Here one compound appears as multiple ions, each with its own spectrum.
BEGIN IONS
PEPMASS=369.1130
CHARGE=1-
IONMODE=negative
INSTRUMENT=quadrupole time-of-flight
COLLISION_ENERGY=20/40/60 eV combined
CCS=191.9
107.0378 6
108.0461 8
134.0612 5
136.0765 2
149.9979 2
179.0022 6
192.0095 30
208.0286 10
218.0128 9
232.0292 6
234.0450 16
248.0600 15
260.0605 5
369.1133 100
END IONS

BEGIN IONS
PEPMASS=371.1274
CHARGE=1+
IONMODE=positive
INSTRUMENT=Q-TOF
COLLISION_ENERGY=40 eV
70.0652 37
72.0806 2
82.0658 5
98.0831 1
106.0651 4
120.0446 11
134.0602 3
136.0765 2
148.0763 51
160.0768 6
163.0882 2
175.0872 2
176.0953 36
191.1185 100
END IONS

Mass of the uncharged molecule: 370.1203 from 369.1130 as [M-H]-; 370.1201 from 371.1274 as [M+H]+.
- From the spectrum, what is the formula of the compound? C19H19ClN4O2
- What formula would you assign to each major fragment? from the [M+H]+ precursor, 191.1185 C11H15N2O+, 160.0768 C10H10NO+, 148.0763 C9H10NO+, 120.0446 C7H6NO+, 70.0652 C4H8N+
- Elucidated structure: O=c1[nH]c(CN2CCN(c3ccccc3O)CC2)nc2cc(Cl)ccc12
